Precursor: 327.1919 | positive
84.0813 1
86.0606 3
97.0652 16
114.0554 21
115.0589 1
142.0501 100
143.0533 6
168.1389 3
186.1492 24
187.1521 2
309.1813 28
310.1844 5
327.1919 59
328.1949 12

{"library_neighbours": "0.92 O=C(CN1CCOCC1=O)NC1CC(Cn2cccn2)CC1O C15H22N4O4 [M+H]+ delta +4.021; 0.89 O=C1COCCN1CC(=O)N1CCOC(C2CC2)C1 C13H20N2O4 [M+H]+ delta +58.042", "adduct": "[M+H]+", "candidate_formulas": "C16H32ClFOS (-0.1 ppm), C16H26N2O5 (+1.4 ppm), C9H24ClFN10 (-3.6 ppm), C13H30N2O5S (-9.0 ppm); 31 CHNOPSFCl formulas within 10 ppm", "formula": "C16H26N2O5", "fragments": "309.1813 C16H25N2O4+; 186.1492 C10H20NO2+; 142.0501 C6H8NO3+; 114.0554 C5H8NO2+; 97.0652 C6H9O+; 86.0606 C4H8NO+", "smiles": "CC1(C)CN(C(=O)CN2CCOCC2=O)CC2(CCCOC2)O1", "instrument": "Bruker timsTOF Pro 2", "collision_energy": "20 eV", "ccs": "172.9"}
